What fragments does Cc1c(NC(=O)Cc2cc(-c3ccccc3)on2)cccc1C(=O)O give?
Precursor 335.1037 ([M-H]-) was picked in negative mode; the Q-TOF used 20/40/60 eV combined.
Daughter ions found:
102.035; 78 "C7H4N-"
103.055; 119 "C8H7-"
126.036; 23 "C9H4N-"
130.043; 68 "C9H6O-"
130.066; 61 "C9H8N-"
131.050; 52 "C9H7O-"
132.046; 64 "C8H6NO-"
144.046; 351 "C9H6NO-"
157.053; 130 "C10H7NO-"
158.062; 996 "C10H8NO-"
176.036; 363 "C9H6NO3-"
201.067; 124 "C11H9N2O2-"
247.124; 76 "C17H15N2-"
291.114; 379 "C18H15N2O2-"
335.104; 1000 "C19H15N2O4-"
CCS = 177.1
